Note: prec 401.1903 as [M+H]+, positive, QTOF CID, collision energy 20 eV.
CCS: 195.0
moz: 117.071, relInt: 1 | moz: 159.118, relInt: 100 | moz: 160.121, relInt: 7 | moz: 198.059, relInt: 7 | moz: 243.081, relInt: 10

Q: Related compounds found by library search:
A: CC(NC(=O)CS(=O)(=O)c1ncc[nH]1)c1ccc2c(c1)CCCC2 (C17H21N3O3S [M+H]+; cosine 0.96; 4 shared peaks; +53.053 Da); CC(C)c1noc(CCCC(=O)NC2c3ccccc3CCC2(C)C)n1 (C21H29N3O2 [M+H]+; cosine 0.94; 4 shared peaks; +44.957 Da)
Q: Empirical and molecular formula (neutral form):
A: C22H28N2O3S
Q: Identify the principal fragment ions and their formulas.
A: 198.059 C9H12NO2S+, 159.118 C12H15+
Q: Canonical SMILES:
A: c1(C)ccc(S(C)(=O)=O)cc1NCC(=O)NC(C)c1ccc2c(c1)CCCC2
